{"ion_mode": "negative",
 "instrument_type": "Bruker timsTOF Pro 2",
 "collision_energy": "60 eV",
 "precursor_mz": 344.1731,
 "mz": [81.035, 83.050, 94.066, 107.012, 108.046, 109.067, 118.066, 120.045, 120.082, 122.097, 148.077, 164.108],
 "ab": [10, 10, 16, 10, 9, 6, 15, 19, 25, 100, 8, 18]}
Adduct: [M-H]-
Formula: C17H23N5O3
Smiles: CNC(=O)Cn1cc(NC(=O)N2CCCCC2c2ccc(C)o2)cn1
Name: N-{1-[(methylcarbamoyl)methyl]-1H-pyrazol-4-yl}-2-(5-methylfuran-2-yl)piperidine-1-carboxamide
